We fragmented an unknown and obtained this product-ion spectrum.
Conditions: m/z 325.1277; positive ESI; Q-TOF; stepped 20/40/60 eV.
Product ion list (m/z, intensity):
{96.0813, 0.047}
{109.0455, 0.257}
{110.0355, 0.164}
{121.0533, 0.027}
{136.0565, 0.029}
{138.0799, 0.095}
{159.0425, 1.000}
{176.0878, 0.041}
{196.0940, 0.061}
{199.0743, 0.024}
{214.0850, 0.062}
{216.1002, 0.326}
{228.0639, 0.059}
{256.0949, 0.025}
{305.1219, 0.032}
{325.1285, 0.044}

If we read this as [M+H]+, the neutral should be 325.1277 - 1.0073 = 324.1204 Da.
Accurate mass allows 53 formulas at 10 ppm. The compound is C15H15F3N4O (+1.9 ppm, 9 rings plus double bonds).
Main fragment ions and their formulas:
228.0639 C11H9F3NO+, loss of C4H7N3
216.1002 C11H13F3N+, loss of C4H3N3O
214.0850 C11H11F3N+, loss of C4H5N3O
159.0425 C8H6F3+, loss of C7H10N4O
110.0355 C4H4N3O+, loss of C11H12F3N
We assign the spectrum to N-cyclopropyl-5-methyl-N-{[2-(trifluoromethyl)phenyl]methyl}-2H-1,2,3-triazole-4-carboxamide, formula C15H15F3N4O, SMILES Cc1n[nH]nc1C(=O)N(Cc1ccccc1C(F)(F)F)C1CC1.
